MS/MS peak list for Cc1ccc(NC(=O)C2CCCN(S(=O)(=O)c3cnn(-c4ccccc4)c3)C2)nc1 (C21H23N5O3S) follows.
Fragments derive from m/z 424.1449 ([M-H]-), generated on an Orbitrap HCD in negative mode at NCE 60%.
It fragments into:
over 30%: 143.0608	107.0610
5 to 30%: 141.0452	116.0500	92.0500	77.9650	50.0031
